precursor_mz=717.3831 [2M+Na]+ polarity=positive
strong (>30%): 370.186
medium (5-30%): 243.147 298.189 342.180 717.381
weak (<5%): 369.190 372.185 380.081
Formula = C17H25N5O3
Fragments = 370.186 C17H25N5NaO3+, 243.147 C13H20N2NaO+
Groups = ester; methoxy; tertiary amine; pyrrolidine
Smiles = COC(=O)c1cn(C2CCN(C(C)c3ncc(C(C)(C)C)o3)C2)nn1
Name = methyl 1-{1-[1-(5-tert-butyl-1,3-oxazol-2-yl)ethyl]pyrrolidin-3-yl}-1H-1,2,3-triazole-4-carboxylate
Instrument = Bruker timsTOF Pro 2
Collision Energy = stepped 20/40/60 eV
Ccs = 261.4
